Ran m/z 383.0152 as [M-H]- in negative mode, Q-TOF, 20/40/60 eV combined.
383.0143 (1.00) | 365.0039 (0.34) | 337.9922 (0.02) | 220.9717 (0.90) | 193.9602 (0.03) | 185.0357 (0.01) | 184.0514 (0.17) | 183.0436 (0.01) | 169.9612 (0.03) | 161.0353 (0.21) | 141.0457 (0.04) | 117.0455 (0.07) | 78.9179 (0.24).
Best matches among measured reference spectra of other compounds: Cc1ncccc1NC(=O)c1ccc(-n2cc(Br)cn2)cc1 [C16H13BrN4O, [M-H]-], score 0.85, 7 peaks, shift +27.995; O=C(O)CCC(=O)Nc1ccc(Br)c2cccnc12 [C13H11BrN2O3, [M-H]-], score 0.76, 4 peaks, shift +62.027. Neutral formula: C17H13BrN4O2. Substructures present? amide; benzene ring; pyrazole; aryl bromide. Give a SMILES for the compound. NC(=O)c1ccccc1NC(=O)c1cnn(-c2cccc(Br)c2)c1. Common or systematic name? 1-(3-bromophenyl)-N-(2-carbamoylphenyl)-1H-pyrazole-4-carboxamide.
